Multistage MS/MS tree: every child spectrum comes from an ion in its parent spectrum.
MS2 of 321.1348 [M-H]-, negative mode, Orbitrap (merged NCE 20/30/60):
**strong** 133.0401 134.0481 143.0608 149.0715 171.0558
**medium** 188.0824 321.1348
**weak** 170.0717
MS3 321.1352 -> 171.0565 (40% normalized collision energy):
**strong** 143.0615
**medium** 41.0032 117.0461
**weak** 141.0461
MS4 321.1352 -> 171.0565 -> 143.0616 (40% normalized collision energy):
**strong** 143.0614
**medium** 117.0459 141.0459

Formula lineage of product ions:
C18H17N4O2- -(C8H10N2O)-> C10H7N2O- -(CO)-> C9H7N2-
Question: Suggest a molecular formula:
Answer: C18H18N4O2
Question: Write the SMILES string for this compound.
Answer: COc1ccc(C=NNC(=O)CCc2nc3ccccc3[nH]2)cc1
